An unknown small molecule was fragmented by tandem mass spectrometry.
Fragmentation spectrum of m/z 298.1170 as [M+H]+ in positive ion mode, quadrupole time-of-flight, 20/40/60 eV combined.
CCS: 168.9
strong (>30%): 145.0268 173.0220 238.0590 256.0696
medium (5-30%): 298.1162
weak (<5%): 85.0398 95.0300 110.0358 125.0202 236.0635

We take [M+H]+, so the intact neutral weighs 298.1170 - 1.0073 = 297.1097 Da.
Accurate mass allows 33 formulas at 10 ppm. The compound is C14H14F3N3O (+2.8 ppm, 8 rings plus double bonds).
Annotated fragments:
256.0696 C11H9F3N3O+, loss of propene (C3H6)
238.0590 C11H7F3N3+, loss of C3H8O
173.0220 C8H4F3O+, loss of C6H11N3
145.0268 C7H4F3+, loss of C7H11N3O
Fragmentation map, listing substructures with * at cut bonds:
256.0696 *n1nccc1NC(=O)c1cccc(C(F)(F)F)c1
173.0220 *C(=O)c1cccc(C(F)(F)F)c1
145.0268 *c1cccc(C(F)(F)F)c1
The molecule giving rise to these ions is CC(C)n1nccc1NC(=O)c1cccc(C(F)(F)F)c1 (C14H14F3N3O).
